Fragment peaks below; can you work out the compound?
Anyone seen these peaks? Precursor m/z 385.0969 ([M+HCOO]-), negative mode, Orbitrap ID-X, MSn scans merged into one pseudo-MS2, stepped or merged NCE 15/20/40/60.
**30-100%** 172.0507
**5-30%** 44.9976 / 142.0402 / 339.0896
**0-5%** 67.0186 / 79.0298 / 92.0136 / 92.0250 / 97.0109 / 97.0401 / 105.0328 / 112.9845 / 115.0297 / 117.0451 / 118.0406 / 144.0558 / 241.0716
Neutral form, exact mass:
340.0994
What's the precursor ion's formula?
C18H17N4O4S-
For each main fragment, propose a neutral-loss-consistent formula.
339.0896 C17H15N4O2S-, 172.0507 C9H6N3O-, 142.0402 C8H4N3-
m/z 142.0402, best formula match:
C8H4N3-
What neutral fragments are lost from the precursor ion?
CH2O2 (formic acid from the adduct) to 339.0896
Which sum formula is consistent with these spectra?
C17H16N4O2S
How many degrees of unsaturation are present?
12
Substructure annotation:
amide, furan, thiophene, imidazole, pyrazole
Which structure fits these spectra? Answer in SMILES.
Cc1csc(C(=O)NCCn2ccn3nc(-c4ccco4)cc23)c1
